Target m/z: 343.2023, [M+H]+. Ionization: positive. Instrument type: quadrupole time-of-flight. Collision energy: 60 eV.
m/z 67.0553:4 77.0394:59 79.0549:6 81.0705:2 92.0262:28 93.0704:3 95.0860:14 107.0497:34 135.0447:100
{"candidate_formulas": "C20H26N2O3 (+2.0 ppm), C18H31O4P (-2.8 ppm), C18H23FN6 (-5.3 ppm); 40 CHNOPSFCl formulas within 10 ppm", "formula": "C20H26N2O3", "diagnostic_ions": "135.0447 = methylenedioxybenzyl or methoxybenzoyl, 77.0394 = phenyl", "smiles": "COc1ccc(C(=O)N2CCN(C(=O)CC3=CCCCC3)CC2)cc1"}
